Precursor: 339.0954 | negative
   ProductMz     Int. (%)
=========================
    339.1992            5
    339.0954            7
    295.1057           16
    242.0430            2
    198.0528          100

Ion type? [M-H]-
From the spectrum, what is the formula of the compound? C16H15F3N2O3
Which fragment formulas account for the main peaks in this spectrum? 295.1057 C15H14F3N2O-; 198.0528 C10H7F3N-
Proposed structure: C1C(C(=O)O)CCN1C(=O)c1cc2cc(C(F)(F)F)ccc2n1C
Instrument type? Orbitrap ID-X
Energy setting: NCE 30%
